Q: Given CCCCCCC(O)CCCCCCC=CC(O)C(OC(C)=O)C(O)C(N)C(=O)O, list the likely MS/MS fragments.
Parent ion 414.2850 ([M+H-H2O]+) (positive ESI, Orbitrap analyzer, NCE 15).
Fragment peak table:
major (>30%):
146.0444, 257.2260, 301.2161, 318.2426, 319.2266, 336.2531, 360.2532, 378.2639, 396.2745
moderate (5-30%):
102.0545, 124.0389, 255.2101, 261.2210, 273.2214, 292.2631, 316.2639, 332.2583, 334.2737, 350.2688, 354.2636
